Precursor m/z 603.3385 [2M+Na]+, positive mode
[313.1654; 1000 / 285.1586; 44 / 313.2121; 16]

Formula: C15H22N4O2
Instrument: Bruker timsTOF Pro 2
Collision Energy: 60 eV
Ccs: 233.1
